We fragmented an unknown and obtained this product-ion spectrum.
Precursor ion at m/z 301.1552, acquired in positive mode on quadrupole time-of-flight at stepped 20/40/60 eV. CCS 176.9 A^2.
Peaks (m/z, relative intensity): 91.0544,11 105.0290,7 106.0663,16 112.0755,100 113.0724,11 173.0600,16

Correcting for [M+H]+, the parent compound comes out at 301.1552 - 1.0073 = 300.1479 Da.
33 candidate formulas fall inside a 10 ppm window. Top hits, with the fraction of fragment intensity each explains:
C10H20N8OS -0.5 ppm, 96%
C17H20N2O3 +1.8 ppm, 100%
C10H17FN8O2 +6.9 ppm, 100%
Rather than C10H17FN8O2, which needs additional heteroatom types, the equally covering C17H20N2O3 is selected (+1.8 ppm, RDBE 9).
Annotated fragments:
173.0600 C11H9O2+, loss of C6H12N2O
113.0724 C5H9N2O+, loss of C12H12O2
112.0755 C6H10NO+, loss of C11H11NO2
Assigned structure CCN1CC(NC(=O)c2coc3cc(C)c(C)cc23)CC1=O; molecular formula C17H20N2O3.
